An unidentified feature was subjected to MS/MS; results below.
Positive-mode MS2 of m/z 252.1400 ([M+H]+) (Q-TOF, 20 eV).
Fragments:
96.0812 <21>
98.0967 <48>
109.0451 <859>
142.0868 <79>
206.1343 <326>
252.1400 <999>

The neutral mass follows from [M+H]+ as 252.1400 - 1.0073 = 251.1327 Da.
10 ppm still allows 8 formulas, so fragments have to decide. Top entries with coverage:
C7H18FN7S -0.5 ppm, 11%
C14H18FNO2 +2.3 ppm, 100%
C11H19F2NO3 -2.3 ppm, 11%
C9H21N3O3S +9.4 ppm, 11%
Flag: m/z 206.1343 has no C7H18FN7S-derived formula; C14H18FNO2 gives C13H17FN+.
Formula C14H18FNO2 matches the most product ion signal (+2.3 ppm, 6 rings plus double bonds).
Annotated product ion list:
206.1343 C13H17FN+, loss of formic acid (or H2O + CO) (CH2O2)
142.0868 C7H12NO2+, loss of C7H7F
109.0451 C7H6F+, loss of C7H13NO2; fluorobenzyl
98.0967 C6H12N+, loss of C8H7FO2
Assign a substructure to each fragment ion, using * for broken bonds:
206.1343 *C1CC(C)CCN1Cc1ccccc1F
142.0868 *N1CCC(C)CC1C(=O)O
109.0451 *Cc1ccccc1F
98.0967 *C1CC(C)CCN1*
Everything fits CC1CCN(Cc2ccccc2F)C(C(=O)O)C1, a C14H18FNO2 molecule.
